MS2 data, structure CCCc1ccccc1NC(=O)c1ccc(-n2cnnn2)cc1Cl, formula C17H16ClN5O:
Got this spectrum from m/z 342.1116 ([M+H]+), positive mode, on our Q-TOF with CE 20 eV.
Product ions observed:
+++ [30-100%] | 179.0005	342.1143 [C17H17ClN5O+]
++ [5-30%] | 106.0646 [C7H8N+]	132.0803 [C9H10N+]	134.0971 [C9H12N+]	136.1125 [C9H14N+]	153.0220	180.9934	181.0024	272.0562	314.1000
+ [0-5%] | 154.0422	297.0806
CCS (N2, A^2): 193.3
